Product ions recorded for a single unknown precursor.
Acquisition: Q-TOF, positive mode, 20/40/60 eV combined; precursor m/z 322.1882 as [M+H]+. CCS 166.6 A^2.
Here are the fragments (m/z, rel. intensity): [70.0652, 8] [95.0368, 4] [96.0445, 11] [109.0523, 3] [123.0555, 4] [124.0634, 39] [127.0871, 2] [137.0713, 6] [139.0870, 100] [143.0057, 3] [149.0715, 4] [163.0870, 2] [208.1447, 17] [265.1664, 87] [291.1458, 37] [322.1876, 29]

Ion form [M+H]+; neutral M computed as 322.1882 - 1.0073 = 321.1809.
Candidates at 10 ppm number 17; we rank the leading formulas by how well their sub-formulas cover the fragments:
C15H23N5O3 +2.6 ppm, 100%
C9H24N9O2P +5.8 ppm, 97%
C13H25F2N5S +3.3 ppm, 94%
C10H24ClN9O +5.3 ppm, 94%
C12H24FN5O4 -1.0 ppm, 89%
Of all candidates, C15H23N5O3 explains the product ions best (+2.6 ppm, RDBE 7).
Key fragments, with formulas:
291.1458 C14H19N4O3+, loss of methylamine (CH5N)
265.1664 C13H21N4O2+, loss of C2H3NO
208.1447 C11H18N3O+, loss of C4H6N2O2
149.0715 C8H9N2O+, loss of C7H15N3O2
139.0870 C7H11N2O+, loss of C8H13N3O2
137.0713 C7H9N2O+, loss of C8H15N3O2
123.0555 C6H7N2O+, loss of C9H17N3O2
96.0445 C5H6NO+, loss of C10H18N4O2
70.0652 C4H8N+, loss of C11H16N4O3; pyrrolinium (proline/pyrrolidine immonium)
Explained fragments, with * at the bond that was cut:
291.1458 *C(=O)NCC(=O)N1CCC(Oc2cccnc2N(C)C)C1
265.1664 *NCC(=O)N1CCC(Oc2cccnc2N(C)C)C1
208.1447 *N1CCC(Oc2cccnc2N(C)C)C1
149.0715 *C(*)Oc1cccnc1N(C)C
The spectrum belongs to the C15H23N5O3 compound CNC(=O)NCC(=O)N1CCC(Oc2cccnc2N(C)C)C1.
